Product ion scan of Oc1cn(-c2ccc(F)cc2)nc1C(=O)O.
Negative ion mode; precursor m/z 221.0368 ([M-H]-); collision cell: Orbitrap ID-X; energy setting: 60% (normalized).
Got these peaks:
pico 41.998 intens. 0.052
pico 93.034 intens. 0.052
pico 95.030 intens. 1.000 "C6H4F-"
